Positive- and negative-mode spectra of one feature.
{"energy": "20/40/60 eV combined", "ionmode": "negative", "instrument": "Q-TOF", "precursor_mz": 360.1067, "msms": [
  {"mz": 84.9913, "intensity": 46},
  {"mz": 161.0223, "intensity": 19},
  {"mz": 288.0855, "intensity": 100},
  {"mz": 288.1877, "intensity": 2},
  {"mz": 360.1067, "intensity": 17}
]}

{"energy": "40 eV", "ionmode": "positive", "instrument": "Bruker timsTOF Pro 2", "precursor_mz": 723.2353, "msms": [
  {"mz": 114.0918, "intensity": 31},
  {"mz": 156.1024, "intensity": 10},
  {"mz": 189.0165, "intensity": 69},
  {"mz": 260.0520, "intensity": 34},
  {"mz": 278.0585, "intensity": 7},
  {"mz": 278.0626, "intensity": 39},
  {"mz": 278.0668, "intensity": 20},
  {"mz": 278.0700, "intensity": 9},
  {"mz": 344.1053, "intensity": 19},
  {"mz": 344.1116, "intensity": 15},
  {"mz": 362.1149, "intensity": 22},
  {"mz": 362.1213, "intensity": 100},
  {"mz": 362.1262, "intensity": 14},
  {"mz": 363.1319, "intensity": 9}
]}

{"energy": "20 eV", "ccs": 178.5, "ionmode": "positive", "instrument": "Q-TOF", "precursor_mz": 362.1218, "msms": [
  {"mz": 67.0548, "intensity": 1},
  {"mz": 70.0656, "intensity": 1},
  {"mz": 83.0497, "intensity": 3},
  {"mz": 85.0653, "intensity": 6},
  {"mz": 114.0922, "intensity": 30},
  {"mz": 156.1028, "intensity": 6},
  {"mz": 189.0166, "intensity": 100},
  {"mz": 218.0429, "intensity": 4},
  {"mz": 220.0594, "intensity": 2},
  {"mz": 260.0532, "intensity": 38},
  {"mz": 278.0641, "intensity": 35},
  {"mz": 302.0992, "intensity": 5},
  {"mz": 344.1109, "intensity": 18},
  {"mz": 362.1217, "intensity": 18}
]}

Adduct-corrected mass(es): 361.1140 from 360.1067 as [M-H]-; 361.1140 from 723.2353 as [2M+H]+; 361.1145 from 362.1218 as [M+H]+.
- Best-fit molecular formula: C16H18F3NO5
- Main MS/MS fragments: from the [M-H]- precursor, 288.0855 C13H13F3NO3-; 161.0223 C7H4F3O-; 84.9913 CF3O-
- Which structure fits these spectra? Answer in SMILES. O=C(O)CCN(C(=O)c1ccc(OC(F)(F)F)cc1)C1CCOCC1
